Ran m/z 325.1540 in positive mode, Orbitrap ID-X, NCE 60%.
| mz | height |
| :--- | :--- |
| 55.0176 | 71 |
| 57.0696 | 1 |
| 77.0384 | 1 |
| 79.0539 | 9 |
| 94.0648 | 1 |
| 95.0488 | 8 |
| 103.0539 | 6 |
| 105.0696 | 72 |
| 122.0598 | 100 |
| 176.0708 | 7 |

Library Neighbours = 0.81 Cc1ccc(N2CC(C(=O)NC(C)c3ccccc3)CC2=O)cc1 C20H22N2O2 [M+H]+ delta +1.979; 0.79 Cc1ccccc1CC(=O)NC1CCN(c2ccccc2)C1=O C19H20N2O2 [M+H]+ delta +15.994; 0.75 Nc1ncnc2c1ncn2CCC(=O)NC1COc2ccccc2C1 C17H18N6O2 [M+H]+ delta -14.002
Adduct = [M+H]+
Neutral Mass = 324.1474
Candidate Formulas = C13H21N6O2P (+1.1 ppm), C19H20N2O3 (-2.1 ppm), C12H26ClN4O2P (-4.5 ppm); 22 CHNOPSFCl formulas within 5 ppm
Formula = C19H20N2O3
Smiles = c1cccc2c1N(CC(=O)NC(C)c1ccccc1)C(=O)CCO2
